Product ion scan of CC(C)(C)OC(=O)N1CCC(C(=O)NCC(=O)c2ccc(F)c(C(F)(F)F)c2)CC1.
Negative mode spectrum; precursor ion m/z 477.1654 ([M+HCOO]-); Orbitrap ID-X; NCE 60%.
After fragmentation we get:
220.038	999
163.017	571
331.106	464
167.082	329
304.095	140
313.096	136
180.026	107
303.111	102
200.032	93
41.998	76	CNO-
44.998	47	CHO2-
207.006	46
218.023	37
256.095	33
247.025	30
139.087	28
198.037	26
245.009	23
149.071	23
236.088	23
